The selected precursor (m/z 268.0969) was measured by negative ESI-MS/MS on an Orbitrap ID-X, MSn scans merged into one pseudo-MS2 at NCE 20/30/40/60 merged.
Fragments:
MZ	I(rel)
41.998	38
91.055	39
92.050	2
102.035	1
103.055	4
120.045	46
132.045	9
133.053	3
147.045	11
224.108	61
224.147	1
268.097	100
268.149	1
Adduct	[M-H]-
Formula	C16H15NO3
Neutral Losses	CO2 (carbon dioxide) to 224.108
Diagnostic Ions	41.998 = cyanate
Name	N-Benzoyl-l-phenylalanine
Smiles	O=C(NC(Cc1ccccc1)C(=O)O)c1ccccc1
Reported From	Penicillium brevicompactum
